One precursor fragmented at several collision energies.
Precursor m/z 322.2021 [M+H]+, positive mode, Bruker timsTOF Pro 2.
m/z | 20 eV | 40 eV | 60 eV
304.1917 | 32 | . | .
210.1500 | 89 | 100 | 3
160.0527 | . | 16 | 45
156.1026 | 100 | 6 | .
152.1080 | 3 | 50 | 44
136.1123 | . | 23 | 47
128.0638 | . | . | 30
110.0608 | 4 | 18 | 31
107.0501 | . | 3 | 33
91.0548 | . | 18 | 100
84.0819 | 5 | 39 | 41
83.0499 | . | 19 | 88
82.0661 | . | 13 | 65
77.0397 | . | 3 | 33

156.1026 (C8H14NO2+) rules the low-energy spectrum, and 91.0548 (C7H7+) rules the high-energy one.
Q: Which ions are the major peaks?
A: 304.1917 C18H26NO3+; 210.1500 C12H20NO2+; 160.0527 C10H8O2+; 156.1026 C8H14NO2+; 152.1080 C9H14NO+; 136.1123 C9H14N+; 128.0638 C10H8+; 110.0608 C6H8NO+
Q: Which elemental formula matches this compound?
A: C18H27NO4
Q: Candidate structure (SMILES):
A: C(=O)(C(Oc1ccccc1)C(C)(C)O)N1CCC(COCC)C1
Q: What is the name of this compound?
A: 1-[3-(ethoxymethyl)pyrrolidin-1-yl]-3-hydroxy-3-methyl-2-phenoxybutan-1-one
